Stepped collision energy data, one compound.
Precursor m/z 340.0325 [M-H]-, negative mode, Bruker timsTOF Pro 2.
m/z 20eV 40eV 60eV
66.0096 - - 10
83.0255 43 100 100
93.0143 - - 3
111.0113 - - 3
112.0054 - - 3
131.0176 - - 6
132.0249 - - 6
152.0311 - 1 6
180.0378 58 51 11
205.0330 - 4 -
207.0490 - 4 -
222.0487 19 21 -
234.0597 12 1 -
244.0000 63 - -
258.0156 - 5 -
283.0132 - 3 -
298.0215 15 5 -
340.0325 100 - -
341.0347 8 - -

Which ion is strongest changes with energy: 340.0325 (C12H8F2N5O3S-) at the low end, 83.0255 (C3H3N2O-) at the high end.
Question: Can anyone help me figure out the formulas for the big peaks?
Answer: 298.0215 C10H6F2N5O2S-; 244.0000 C8H4F2N3O2S-; 180.0378 C8H4F2N3-; 83.0255 C3H3N2O-
Question: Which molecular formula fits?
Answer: C12H9F2N5O3S
Question: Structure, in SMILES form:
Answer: Cc1nc(CS(=O)(=O)c2nc(-c3cc(F)cc(F)c3)n[nH]2)no1
